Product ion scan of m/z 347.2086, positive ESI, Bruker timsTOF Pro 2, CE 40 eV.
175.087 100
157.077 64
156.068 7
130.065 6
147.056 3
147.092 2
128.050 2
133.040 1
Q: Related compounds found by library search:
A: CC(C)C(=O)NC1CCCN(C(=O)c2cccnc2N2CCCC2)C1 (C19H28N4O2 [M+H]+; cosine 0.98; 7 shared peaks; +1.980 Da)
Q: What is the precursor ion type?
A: [M+H]+
Q: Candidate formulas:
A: C18H26N4O3 (+2.4 ppm), C15H30ClF3N2O (+4.2 ppm), C12H27N8O2P (+5.4 ppm), C11H23FN10O2 (+6.9 ppm), C23H26N2O (-9.2 ppm); 26 CHNOPSFCl formulas within 10 ppm
Q: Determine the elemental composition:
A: C18H26N4O3
Q: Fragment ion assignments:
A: 175.087 C10H11N2O+; 157.077 C10H9N2+; 156.068 C10H8N2+; 147.056 C8H7N2O+; 130.065 C9H8N+
Q: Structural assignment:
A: CCOC(=O)N1CCC(NC(=O)c2cccnc2N2CCCC2)CC1
